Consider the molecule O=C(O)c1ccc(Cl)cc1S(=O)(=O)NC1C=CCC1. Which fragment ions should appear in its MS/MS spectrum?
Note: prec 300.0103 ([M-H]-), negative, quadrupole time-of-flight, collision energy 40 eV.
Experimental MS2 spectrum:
80.051 (7) C5H6N-
111.001 (11) C6H4Cl-
125.005 (13)
126.012 (40)
146.028 (11) C5H8NO2S-
174.962 (35) C6H4ClO2S-
189.974 (100) C6H5ClNO2S-
256.022 (13) C11H11ClNO2S-
Collision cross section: 232.8
